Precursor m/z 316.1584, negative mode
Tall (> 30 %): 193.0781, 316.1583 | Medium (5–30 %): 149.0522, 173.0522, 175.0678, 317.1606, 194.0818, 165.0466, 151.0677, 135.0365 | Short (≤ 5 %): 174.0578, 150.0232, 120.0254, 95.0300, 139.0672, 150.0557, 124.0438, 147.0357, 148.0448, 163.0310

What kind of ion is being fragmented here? [M-H]-. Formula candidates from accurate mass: C16H20FN5O (+1.5 ppm), C16H28FNS2 (+3.0 ppm), C15H24FNO5 (+5.8 ppm), C10H25ClFN5O3 (+8.5 ppm); 24 CHNOPSFCl formulas within 10 ppm. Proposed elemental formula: C16H20FN5O. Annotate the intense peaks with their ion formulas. 193.0781 C10H10FN2O-; 173.0522 C10H6FN2-; 149.0522 C8H6FN2-. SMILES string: CC(C)c1nc(CN2CCC(=O)N(C)c3cc(F)ccc32)n[nH]1. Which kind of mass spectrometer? Bruker timsTOF Pro 2. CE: 20/40/60 eV combined. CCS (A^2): 178.9.
